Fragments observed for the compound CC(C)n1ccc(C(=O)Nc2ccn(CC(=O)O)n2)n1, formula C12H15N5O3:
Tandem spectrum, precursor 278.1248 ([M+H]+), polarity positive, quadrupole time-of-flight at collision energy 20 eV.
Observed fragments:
MAJOR (> 30 %) | 137.071 [C7H9N2O+]
MODERATE (5–30 %) | 95.024 [C4H3N2O+] 260.114 [C12H14N5O2+] 278.125 [C12H16N5O3+]
Ion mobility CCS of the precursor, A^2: 167.8
